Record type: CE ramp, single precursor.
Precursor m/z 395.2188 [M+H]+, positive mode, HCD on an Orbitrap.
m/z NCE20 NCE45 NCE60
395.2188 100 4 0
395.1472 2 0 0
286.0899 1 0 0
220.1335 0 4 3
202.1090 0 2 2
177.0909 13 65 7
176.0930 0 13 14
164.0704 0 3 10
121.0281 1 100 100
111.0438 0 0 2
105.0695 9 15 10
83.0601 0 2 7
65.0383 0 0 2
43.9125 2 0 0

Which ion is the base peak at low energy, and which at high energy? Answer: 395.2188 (C21H27N6O2+) and 121.0281 (C7H5O2+), respectively.
1. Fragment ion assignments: 177.0909 C11H13O2+, 176.0930 C8H10N5+, 121.0281 C7H5O2+, 105.0695 C8H9+
2. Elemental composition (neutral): C21H26N6O2
3. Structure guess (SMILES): CCCCOc1ccc(C(=O)NCCNc2cc(-n3ccnc3C)ncn2)cc1
